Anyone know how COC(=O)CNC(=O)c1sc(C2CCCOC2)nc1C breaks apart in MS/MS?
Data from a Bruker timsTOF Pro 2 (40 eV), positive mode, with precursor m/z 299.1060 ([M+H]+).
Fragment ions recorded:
m/e;INTENSITY
71.0494;29
111.0267;24
112.0220;22
138.0913;13
140.0168;71
164.0535;45
166.0332;14
167.0279;19
169.0430;18
180.0482;13
182.0644;37
192.0484;100
193.0476;22
210.0591;95
221.0747;51
239.0851;56
